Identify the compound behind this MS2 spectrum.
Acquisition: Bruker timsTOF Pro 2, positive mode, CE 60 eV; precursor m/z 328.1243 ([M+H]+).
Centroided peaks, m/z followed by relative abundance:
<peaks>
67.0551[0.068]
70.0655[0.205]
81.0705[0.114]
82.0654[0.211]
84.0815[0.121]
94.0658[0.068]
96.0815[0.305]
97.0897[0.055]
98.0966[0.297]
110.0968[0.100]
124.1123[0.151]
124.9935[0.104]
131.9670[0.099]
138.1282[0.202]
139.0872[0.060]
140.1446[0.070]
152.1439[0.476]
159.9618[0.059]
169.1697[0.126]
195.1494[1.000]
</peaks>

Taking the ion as [M+H]+, the neutral mass is 328.1243 - 1.0073 = 327.1170 Da.
50 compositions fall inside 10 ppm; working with C15H22ClN3OS (-0.6 ppm; RDBE 6).
Annotated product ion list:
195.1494 C11H19N2O+, loss of C4H4ClNS
152.1439 C10H18N+, loss of C5H5ClN2OS
98.0966 C6H12N+, loss of C9H11ClN2OS
96.0815 C6H10N+, loss of C9H13ClN2OS
82.0654 C5H8N+, loss of C10H15ClN2OS
Possible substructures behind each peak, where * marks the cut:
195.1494 *C(=O)N1CCC(C2CCN(C)CC2)C1
152.1439 *CCC(C*)C1CCN(C)CC1
98.0966 *C1CCN(C)CC1
96.0815 *C1CCN(C)CC1
Top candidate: N-(2-chlorothiophen-3-yl)-3-(1-methylpiperidin-4-yl)pyrrolidine-1-carboxamide, C15H22ClN3OS, SMILES C1C(C2CCN(C)CC2)CCN1C(=O)Nc1ccsc1Cl
